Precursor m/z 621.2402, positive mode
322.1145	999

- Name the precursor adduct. [2M+Na]+
- State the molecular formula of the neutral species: C14H16F3N3O
- Instrument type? Bruker timsTOF Pro 2
- Energy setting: stepped 20/40/60 eV
- CCS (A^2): 244.7
